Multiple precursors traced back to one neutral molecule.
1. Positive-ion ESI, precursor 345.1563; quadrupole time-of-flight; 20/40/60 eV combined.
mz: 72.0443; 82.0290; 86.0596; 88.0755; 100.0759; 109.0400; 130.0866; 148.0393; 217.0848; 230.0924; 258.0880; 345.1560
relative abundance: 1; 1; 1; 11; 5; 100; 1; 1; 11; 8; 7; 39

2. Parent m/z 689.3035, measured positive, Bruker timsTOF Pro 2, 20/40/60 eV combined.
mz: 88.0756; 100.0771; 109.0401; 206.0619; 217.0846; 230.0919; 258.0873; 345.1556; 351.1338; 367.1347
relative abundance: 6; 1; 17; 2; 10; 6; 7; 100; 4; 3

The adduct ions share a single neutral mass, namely 344.1490 from 345.1563 as [M+H]+; 344.1481 from 689.3035 as [2M+H]+.
1. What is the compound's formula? C17H20N4O4
2. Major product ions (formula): from the [M+H]+ precursor, 258.0880 C13H12N3O3+; 230.0924 C12H12N3O2+; 109.0400 C5H5N2O+; 100.0759 C5H10NO+; 88.0755 C4H10NO+
3. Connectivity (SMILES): Cn1cc(C(=O)Nc2ccc(OCC(=O)N3CCOCC3)cc2)cn1
